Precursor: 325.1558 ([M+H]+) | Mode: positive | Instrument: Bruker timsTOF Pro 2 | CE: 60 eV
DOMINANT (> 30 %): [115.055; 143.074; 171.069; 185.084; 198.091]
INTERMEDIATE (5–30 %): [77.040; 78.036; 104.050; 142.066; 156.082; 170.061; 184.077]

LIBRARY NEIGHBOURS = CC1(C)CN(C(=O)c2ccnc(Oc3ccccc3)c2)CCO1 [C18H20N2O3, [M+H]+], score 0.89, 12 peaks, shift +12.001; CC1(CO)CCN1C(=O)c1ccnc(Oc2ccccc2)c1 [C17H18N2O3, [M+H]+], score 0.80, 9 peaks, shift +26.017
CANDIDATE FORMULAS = C19H20N2O3 (+3.5 ppm), C17H22F2N2S (+4.2 ppm), C14H21ClN6O (+6.1 ppm), C9H24N8OS2 (-9.0 ppm); 41 CHNOPSFCl formulas within 10 ppm
FORMULA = C19H20N2O3
DIAGNOSTIC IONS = 77.040 = phenyl
SMILES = O=C(c1ccnc(Oc2ccccc2)c1)N1CCOCC1C1CC1
